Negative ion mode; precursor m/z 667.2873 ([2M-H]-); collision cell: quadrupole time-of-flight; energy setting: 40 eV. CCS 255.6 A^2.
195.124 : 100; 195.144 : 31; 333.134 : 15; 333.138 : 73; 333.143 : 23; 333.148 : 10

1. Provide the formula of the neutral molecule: C16H22N4O2S
2. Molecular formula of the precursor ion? C32H43N8O4S2-
